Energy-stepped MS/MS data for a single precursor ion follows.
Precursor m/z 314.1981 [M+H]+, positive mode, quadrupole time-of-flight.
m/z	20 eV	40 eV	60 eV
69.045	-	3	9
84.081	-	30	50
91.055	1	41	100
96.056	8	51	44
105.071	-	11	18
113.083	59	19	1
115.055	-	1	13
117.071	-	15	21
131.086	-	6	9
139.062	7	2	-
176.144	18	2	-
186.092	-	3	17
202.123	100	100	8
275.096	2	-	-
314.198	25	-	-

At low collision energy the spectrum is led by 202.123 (C13H16NO+); at high energy, 91.055 (C7H7+) takes over.
FRAGMENTS	202.123 C13H16NO+; 186.092 C12H12NO+; 176.144 C12H18N+; 117.071 C9H9+; 115.055 C9H7+; 113.083 C4H9N4+; 105.071 C8H9+; 96.056 C4H6N3+
FORMULA	C17H23N5O
SMILES	Cn1cnc(CNC(=O)N2CCCC2(C)Cc2ccccc2)n1
